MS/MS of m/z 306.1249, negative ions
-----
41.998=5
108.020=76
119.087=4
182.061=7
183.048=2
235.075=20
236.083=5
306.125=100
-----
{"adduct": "[M-H]-", "formula": "C18H17N3O2", "fragments": "236.083 C14H10N3O-; 108.020 C4H2N3O-; 41.998 CNO-", "diagnostic_ions": "41.998 = cyanate", "smiles": "O=C(Nc1cnn(C2CCOC2)c1)c1cccc2ccccc12", "instrument": "Orbitrap ID-X, MSn scans merged into one pseudo-MS2", "collision_energy": "NCE 20/40/45/60 merged"}
